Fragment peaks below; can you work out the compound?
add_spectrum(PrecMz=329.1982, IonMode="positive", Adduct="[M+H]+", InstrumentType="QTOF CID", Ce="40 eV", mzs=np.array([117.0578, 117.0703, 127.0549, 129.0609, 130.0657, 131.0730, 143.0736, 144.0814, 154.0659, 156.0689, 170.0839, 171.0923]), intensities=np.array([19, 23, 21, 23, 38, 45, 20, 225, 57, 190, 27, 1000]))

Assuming [M+H]+, subtracting the adduct gives 329.1982 - 1.0073 = 328.1909 Da for the neutral.
28 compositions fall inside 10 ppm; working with C18H24N4O2 (+3.0 ppm; RDBE 9).
Identify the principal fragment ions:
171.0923 C11H11N2+, loss of C7H14N2O2
156.0689 C10H8N2+, loss of C8H17N2O2
154.0659 C11H8N+, loss of C7H17N3O2
Observed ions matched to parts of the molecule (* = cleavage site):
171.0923 *Cc1ccnn1-c1ccccc1C
156.0689 *c1ccnn1-c1ccccc1C
Spectrum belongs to 2-(3-hydroxy-1-{[1-(2-methylphenyl)-1H-pyrazol-5-yl]methyl}piperidin-3-yl)acetamide (C18H24N4O2); structure given as Cc1ccccc1-n1nccc1CN1CCCC(O)(CC(N)=O)C1.
Can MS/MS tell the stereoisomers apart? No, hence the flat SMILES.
